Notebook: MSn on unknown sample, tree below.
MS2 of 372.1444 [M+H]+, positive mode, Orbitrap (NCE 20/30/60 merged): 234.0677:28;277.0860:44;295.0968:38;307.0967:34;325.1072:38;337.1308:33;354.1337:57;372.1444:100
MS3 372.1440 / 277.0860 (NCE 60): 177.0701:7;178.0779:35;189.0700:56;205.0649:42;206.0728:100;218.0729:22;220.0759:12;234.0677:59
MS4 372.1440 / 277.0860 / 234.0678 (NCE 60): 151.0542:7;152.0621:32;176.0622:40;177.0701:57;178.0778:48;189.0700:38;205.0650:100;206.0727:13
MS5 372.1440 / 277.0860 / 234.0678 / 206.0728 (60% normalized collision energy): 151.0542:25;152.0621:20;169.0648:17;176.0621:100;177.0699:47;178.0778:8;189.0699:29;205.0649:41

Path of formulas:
C20H22NO6+, minus C2H9NO3 gives C18H13O3+, minus C2H3O gives C16H10O2+, minus CO gives C15H10O+
Q: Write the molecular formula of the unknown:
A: C20H21NO6
Q: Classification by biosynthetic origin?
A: Alkaloids / Tyrosine alkaloids
Q: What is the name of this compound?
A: Fumaritine N-oxide
Q: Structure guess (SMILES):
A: COc1cc2c(cc1O)C1(Cc3ccc4c(c3C1O)OCO4)[N+](C)([O-])CC2
Q: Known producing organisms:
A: Fumaria vaillantii, Fumaria sepium and 2 more
